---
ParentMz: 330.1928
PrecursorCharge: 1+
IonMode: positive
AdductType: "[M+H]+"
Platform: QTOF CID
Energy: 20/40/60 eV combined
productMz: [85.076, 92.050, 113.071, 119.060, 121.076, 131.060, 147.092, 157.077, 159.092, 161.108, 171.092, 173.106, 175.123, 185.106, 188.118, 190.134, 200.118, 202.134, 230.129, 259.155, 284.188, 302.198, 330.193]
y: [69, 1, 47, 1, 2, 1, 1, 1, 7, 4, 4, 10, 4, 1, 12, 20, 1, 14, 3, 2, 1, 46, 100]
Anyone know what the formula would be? C17H23N5O2. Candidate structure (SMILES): O=C1CN(CC(=O)N2Cc3ncccc3N3CCCC3C2)CCN1.
